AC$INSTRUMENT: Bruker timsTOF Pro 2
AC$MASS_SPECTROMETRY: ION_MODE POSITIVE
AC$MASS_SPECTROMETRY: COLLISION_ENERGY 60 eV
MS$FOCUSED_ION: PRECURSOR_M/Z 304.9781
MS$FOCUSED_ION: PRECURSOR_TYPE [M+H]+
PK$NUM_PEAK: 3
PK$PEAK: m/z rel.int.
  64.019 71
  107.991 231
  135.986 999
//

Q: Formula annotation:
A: C9H3F3N4OS2
Q: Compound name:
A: 3-cyano-N-[5-(trifluoromethyl)-1,3,4-thiadiazol-2-yl]thiophene-2-carboxamide
Q: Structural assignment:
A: N#Cc1ccsc1C(=O)Nc1nnc(C(F)(F)F)s1
